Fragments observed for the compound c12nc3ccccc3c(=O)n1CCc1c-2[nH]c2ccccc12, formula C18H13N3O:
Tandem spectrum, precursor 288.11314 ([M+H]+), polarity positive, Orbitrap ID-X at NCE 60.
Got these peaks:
```text
	<115.05437, 15>
	<120.04452, 29>
	<142.06540, 19>
	<144.08101, 17>
	<145.03987, 26>
	<169.07637, 37>
	<243.09215, 13>
	<244.08708, 15>
	<271.08697, 29>
	<273.09021, 39>
	<286.09814, 13>
	<288.11368, 100>
```
